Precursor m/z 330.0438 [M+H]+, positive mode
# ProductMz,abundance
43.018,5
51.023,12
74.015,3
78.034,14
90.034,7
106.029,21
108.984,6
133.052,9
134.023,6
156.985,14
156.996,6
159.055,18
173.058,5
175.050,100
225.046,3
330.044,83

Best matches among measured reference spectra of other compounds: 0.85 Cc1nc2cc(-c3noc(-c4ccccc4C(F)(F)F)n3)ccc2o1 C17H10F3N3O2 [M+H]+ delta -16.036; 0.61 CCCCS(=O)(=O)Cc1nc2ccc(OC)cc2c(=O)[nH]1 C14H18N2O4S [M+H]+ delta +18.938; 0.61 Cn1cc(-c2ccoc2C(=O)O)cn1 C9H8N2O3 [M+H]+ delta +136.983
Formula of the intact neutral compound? C16H9ClFN3O2
Elemental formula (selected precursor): C16H10ClFN3O2+
Note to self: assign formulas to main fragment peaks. 173.058 C9H7N3O+; 108.984 C6H2Cl+; 90.034 C6H4N+
Substructure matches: benzene ring; aryl fluoride; aryl chloride
Predicted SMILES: Cc1nc2cc(-c3noc(-c4c(F)cccc4Cl)n3)ccc2o1
MS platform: Orbitrap ID-X, MSn scans merged into one pseudo-MS2
Collision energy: stepped or merged NCE 20/40/45/60
